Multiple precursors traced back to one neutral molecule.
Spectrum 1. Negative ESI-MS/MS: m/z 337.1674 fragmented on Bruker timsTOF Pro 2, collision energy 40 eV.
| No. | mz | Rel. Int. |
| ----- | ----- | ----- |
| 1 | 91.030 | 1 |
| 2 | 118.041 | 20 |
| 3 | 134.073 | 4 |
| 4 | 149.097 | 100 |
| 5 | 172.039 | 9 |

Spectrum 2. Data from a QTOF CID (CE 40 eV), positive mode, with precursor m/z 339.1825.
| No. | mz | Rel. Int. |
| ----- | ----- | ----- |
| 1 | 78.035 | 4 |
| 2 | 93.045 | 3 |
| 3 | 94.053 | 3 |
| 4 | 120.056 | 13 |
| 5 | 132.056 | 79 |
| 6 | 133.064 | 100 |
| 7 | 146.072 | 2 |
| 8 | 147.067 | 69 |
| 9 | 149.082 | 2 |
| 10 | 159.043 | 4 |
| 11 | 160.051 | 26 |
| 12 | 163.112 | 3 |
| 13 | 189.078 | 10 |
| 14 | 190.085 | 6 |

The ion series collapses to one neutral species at 338.1747 from 337.1674 as [M-H]-; 338.1752 from 339.1825 as [M+H]+.
1. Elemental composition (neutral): C19H22N4O2
2. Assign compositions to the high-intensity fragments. from the [M+H]+ precursor, 160.051 C8H6N3O+, 147.067 C7H7N4+, 133.064 C9H9O+, 132.056 C7H6N3+, 120.056 C6H6N3+
3. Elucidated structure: Cc1ccc(C(C)C)cc1OCC(=O)NCc1nnc2ccccn12
